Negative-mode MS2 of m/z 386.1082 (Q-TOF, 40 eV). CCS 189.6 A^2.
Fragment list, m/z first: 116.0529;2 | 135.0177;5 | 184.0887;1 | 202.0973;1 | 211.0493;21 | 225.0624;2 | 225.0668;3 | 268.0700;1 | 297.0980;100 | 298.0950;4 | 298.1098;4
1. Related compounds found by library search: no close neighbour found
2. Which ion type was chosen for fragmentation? [M+HCOO]-
3. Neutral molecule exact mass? 341.1100
4. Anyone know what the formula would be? C14H14F3N5O2
5. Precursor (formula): C15H15F3N5O4-
6. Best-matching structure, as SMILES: NC(=O)NCC(=O)NCc1ccc(-n2ccc(C(F)(F)F)n2)cc1
